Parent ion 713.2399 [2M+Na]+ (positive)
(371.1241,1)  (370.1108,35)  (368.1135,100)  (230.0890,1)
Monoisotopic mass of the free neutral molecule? 345.1244. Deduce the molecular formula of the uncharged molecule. C18H20ClN3O2. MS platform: Bruker timsTOF Pro 2. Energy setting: 40 eV. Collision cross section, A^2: 247.1.
